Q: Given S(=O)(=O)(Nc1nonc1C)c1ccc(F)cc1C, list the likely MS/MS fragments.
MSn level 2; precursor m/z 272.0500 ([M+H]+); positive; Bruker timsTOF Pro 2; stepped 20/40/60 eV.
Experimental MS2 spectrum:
83.029	35
89.038	3	C7H5+
109.045	100	C7H6F+
125.040	4
137.051	4
173.007	56	C7H6FO2S+
215.027	3
